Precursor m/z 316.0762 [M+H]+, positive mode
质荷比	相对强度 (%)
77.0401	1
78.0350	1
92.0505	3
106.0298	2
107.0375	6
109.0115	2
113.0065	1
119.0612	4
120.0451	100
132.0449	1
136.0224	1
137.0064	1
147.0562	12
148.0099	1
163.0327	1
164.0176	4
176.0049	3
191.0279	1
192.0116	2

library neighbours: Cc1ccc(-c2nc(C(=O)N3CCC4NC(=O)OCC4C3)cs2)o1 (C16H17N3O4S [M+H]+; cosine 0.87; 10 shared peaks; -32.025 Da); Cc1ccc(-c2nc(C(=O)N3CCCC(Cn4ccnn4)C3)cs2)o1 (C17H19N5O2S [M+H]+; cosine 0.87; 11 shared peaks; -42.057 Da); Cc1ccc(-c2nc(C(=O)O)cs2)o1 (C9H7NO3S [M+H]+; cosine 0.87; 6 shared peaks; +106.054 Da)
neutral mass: 315.0678
candidate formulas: C15H13N3O3S (+3.7 ppm), C17H11F2NO3 (-5.6 ppm), C10H14ClN7OS (+6.4 ppm), C16H6FN7 (+6.5 ppm); 64 CHNOPSFCl formulas within 10 ppm
formula: C15H13N3O3S
rdbe: 11
smiles: Cc1ccc(-c2nc(C(=O)Nc3cccn(C)c3=O)cs2)o1
instrument: Bruker timsTOF Pro 2
collision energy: 60 eV
ccs: 172.2
